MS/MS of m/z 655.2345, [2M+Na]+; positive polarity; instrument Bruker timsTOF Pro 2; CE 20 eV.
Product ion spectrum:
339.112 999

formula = C17H17FN2O3
